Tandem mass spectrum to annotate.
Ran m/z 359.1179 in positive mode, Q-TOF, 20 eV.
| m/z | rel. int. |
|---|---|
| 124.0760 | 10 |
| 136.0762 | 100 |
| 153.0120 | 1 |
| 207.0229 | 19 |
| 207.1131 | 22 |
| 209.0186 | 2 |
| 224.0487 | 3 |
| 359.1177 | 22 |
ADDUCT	[M+H]+
FORMULA	C17H18N4O3S
NAME	N-[(4,6-dimethyl-2-oxo-1,2-dihydropyridin-3-yl)methyl]-3-{4-oxo-3H,4H-thieno[2,3-d]pyrimidin-3-yl}propanamide
SMILES	N(Cc1c(C)cc(C)[nH]c1=O)C(=O)CCn1cnc2sccc2c1=O
